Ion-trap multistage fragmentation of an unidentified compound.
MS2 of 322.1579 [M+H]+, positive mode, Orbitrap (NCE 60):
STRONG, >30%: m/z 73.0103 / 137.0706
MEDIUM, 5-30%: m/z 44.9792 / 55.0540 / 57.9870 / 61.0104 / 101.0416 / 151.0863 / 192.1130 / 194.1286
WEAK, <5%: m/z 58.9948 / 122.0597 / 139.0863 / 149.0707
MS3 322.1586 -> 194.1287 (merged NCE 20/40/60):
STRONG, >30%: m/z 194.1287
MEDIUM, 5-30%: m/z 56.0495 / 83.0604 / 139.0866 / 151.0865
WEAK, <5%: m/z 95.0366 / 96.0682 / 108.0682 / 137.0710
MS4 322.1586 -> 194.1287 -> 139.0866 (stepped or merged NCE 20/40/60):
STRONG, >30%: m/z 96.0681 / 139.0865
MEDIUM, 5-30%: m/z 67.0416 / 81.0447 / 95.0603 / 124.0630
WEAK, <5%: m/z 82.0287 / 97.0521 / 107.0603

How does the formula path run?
C16H24N3O2S+ -(C6H8OS)-> C10H16N3O+ -(C3H5N)-> C7H11N2O+
Formula	C16H23N3O2S
Smiles	C1CN(C(=O)C2(SC)CCC2)CCN1c1cncc(OC)c1
